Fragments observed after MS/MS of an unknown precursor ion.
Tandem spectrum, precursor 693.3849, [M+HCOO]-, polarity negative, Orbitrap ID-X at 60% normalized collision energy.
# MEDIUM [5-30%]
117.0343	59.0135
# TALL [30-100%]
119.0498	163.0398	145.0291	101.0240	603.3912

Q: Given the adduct [M+HCOO]-, what is the neutral mass? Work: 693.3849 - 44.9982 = 648.3867 Da.
Mass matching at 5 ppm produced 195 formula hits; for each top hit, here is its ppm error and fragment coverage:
C30H57N4O9P +0.6 ppm, 100%
C34H58F2O7S -0.7 ppm, 100%
C30H49FN10O5 -0.7 ppm, 100%
C35H51F3N4O4 +0.7 ppm, 100%
C36H56O10 -1.0 ppm, 100%
Candidate C36H56O10 preferred (-1.0 ppm, RDBE 9); candidates such as C30H57N4O9P achieve the same coverage only with more heteroatom kinds.
Explaining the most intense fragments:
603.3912 C35H55O8-, loss of C2H2O4
163.0398 C9H7O3-, loss of C28H50O9
145.0291 C9H5O2-, loss of C28H52O10
119.0498 C8H7O-, loss of C29H50O11
117.0343 C8H5O-, loss of C29H52O11
101.0240 C4H5O3-, loss of C33H52O9
59.0135 C2H3O2-, loss of C35H54O10; acetate or sugar cross-ring ion
Substructure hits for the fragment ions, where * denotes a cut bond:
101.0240 *C(O)C(O)C(*)CO
What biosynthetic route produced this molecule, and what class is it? Terpenoids; Triterpenoids
The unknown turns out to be Quinovic acid 3-O-beta-D-glucoside; its formula is C36H56O10 and its SMILES is CC1CCC2(C(=O)O)CCC3(C(=O)O)C(=CCC4C5(C)CCC(OC6OC(CO)C(O)C(O)C6O)C(C)(C)C5CCC43C)C2C1C.
